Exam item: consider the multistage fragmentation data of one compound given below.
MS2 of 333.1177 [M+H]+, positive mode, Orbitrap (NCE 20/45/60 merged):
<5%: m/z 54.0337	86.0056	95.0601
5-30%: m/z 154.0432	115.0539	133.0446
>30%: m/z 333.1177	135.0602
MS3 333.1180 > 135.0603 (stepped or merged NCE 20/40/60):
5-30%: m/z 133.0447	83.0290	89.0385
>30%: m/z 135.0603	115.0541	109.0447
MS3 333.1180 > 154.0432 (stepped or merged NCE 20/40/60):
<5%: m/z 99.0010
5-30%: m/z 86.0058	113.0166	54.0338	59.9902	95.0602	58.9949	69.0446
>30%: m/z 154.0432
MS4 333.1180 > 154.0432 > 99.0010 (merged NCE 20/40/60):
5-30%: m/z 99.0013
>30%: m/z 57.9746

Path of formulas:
C16H18FN4OS+ -(C7H10N4OS)-> C9H8F+
C16H18FN4OS+ -(C10H10FNO)-> C6H8N3S+ -(C3H5N)-> C3H3N2S+
FORMULA	C16H17FN4OS
SMILES	Cc1nnc(N2CC(NC(=O)C3(c4ccc(F)cc4)CC3)C2)s1
